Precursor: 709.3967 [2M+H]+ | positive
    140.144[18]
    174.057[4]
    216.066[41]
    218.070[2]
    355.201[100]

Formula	C21H26N2O3
Smiles	Cc1ccc2c(c1)C(=O)N(CCC(=O)N1CCCC3CCCCC31)C2=O
Instrument	Bruker timsTOF Pro 2
Collision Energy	40 eV
Ccs	264.8
